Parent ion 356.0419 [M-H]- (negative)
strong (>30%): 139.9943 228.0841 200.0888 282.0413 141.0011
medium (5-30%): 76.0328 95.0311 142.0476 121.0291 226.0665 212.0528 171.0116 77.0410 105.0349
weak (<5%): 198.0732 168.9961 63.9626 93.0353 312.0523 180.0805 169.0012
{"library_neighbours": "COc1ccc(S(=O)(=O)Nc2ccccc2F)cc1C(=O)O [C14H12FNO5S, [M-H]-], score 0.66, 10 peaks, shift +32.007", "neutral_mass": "357.0482", "formula": "C15H13F2NO5S", "fragments": "171.0116 C7H7O3S-; 168.9961 C7H5O3S-; 142.0476 C7H6F2N-; 141.0011 C6H5O2S-; 121.0291 C7H5O2-; 105.0349 C7H5O-; 63.9626 O2S-", "smiles": "COc1ccc(S(=O)(=O)N(C)c2c(F)cccc2F)cc1C(=O)O", "instrument": "Bruker timsTOF Pro 2", "collision_energy": "stepped 20/40/60 eV", "ccs": "172.3"}
